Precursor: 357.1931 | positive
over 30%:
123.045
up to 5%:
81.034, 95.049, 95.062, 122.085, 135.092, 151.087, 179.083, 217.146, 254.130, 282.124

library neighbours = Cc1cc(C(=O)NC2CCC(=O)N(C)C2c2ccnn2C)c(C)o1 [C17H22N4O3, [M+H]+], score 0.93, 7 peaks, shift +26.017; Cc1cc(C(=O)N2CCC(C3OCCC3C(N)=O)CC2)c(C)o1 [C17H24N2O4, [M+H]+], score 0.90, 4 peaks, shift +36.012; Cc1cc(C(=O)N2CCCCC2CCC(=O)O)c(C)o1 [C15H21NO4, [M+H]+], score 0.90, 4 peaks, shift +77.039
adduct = [M+H]+
formula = C19H24N4O3
groups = amide, lactam, furan, pyrazole
smiles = Cc1cc(C(=O)NC2CCC(=O)N(C3CC3)C2c2ccnn2C)c(C)o1
instrument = Bruker timsTOF Pro 2
collision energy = 40 eV
ccs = 190.8
